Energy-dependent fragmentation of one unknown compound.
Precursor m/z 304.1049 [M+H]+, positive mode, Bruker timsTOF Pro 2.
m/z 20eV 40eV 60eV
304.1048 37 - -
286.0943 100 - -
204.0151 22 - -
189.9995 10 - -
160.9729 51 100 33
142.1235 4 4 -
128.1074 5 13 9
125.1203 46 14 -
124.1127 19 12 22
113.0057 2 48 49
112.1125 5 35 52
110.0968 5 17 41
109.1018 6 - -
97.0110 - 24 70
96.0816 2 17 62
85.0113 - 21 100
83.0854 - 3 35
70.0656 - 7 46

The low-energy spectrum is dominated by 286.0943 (C13H20NO2S2+), the high-energy spectrum by 85.0113 (C4H5S+).
Identify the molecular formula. C13H21NO3S2
Molecule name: 2-{1-[(3-methylthiophen-2-yl)sulfonyl]azepan-4-yl}ethan-1-ol
Any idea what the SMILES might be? Cc1ccsc1S(=O)(=O)N1CCCC(CCO)CC1
